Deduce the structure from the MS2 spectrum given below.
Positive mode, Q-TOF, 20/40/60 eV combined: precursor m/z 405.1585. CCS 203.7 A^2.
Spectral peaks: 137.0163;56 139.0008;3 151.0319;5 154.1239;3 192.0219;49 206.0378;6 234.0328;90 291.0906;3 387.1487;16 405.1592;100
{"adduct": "[M+H]+", "neutral_losses": "H2O (water) to 387.1487", "formula": "C21H25ClN2O4", "smiles": "CC1CN(C(=O)CCc2ncc(-c3ccccc3Cl)o2)CC2(CCOCC2)O1", "name": "3-[5-(2-chlorophenyl)-1,3-oxazol-2-yl]-1-{2-methyl-1,9-dioxa-4-azaspiro[5.5]undecan-4-yl}propan-1-one"}
